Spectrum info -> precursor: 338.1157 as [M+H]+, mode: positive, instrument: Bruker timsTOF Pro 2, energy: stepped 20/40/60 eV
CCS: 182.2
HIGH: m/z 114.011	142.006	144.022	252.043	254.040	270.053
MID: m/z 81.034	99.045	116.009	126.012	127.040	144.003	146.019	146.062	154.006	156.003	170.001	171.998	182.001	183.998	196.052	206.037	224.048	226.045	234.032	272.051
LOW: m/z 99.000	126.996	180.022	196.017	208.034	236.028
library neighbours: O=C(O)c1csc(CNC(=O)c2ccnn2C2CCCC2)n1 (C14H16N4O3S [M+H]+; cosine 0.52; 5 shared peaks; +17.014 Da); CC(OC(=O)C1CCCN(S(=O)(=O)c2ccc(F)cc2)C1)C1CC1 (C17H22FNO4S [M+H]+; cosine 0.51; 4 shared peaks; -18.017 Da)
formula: C17H20ClNO4
precursor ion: C17H21ClNO4+
smiles: O=C(O)C1CC(C(=O)Nc2cc(Cl)ccc2OC2CCCC2)C1
